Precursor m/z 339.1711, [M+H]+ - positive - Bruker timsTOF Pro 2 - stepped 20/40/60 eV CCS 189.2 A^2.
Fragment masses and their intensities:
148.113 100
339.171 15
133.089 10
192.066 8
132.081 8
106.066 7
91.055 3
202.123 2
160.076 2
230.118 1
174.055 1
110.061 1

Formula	C20H22N2O3
Groups	amide; lactam; phenol; benzene ring
Smiles	CC(C)c1cccc(N2CC(C(=O)Nc3ccccc3O)CC2=O)c1
